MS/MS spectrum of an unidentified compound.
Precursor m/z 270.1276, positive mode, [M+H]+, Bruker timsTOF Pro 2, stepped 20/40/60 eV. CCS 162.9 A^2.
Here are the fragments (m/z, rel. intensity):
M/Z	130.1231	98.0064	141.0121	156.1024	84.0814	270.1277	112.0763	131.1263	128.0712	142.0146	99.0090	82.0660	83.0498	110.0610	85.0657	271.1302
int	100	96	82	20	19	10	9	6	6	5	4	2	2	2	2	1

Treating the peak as [M+H]+ leaves a neutral of 270.1276 - 1.0073 = 269.1203 Da.
For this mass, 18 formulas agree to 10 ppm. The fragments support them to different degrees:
C12H19N3O2S +2.0 ppm, 95%
C11H21ClFNO3 +3.4 ppm, 57%
C10H21FNO4P +4.1 ppm, 69%
C9H17F2N3O4 +6.0 ppm, 46%
Alternative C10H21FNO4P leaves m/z 98.0064 unexplained; C12H19N3O2S annotates it as C4H4NS+.
Chosen: C12H19N3O2S. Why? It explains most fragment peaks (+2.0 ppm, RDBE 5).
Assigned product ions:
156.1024 C8H14NO2+, loss of C4H6N2S
141.0121 C5H5N2OS+, loss of C7H15NO
130.1231 C7H16NO+, loss of C5H4N2OS
98.0064 C4H4NS+, loss of C8H16N2O2
84.0814 C5H10N+, loss of C7H10N2O2S
Parts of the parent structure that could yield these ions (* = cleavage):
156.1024 *C(=O)N1CCC(COCC)C1
141.0121 *C(=O)NCc1nccs1
130.1231 *N1CCC(COCC)C1
98.0064 *Cc1nccs1
In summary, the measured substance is C(C)OCC1CCN(C(=O)NCc2nccs2)C1, of composition C12H19N3O2S.
